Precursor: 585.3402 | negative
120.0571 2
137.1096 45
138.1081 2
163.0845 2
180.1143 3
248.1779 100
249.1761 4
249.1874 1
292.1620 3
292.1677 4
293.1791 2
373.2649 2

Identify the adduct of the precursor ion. [2M-H]-
Provide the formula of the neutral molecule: C15H23N3O3
Write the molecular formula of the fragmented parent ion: C30H45N6O6-
Assign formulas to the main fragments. 292.1677 C15H22N3O3-, 248.1779 C14H22N3O-, 137.1096 C8H13N2-
Structure, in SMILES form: CCCn1nc(C)c(C(=O)N2CCCC(C(=O)O)C2)c1C
Which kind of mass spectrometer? Bruker timsTOF Pro 2
Collision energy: 60 eV
Collision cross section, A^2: 235.9
